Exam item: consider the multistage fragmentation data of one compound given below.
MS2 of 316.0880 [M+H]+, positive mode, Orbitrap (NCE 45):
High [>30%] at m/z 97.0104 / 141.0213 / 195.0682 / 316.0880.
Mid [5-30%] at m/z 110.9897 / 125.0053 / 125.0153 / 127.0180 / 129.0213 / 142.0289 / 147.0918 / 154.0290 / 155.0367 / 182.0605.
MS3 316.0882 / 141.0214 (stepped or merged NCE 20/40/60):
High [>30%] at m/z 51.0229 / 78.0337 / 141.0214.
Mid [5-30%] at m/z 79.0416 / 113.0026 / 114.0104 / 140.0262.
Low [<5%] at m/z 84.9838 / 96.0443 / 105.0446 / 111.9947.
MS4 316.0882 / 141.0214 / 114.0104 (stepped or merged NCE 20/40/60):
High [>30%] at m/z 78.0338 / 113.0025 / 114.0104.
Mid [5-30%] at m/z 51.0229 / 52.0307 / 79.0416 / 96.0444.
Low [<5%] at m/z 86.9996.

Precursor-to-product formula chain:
C13H19ClN3O2S+, minus C7H13NO2S gives C6H6ClN2+, minus CHN gives C5H5ClN+
1. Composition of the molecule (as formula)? C13H18ClN3O2S
2. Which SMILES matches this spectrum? O=S(=O)(NC1CCCN(c2ccncc2Cl)C1)C1CC1
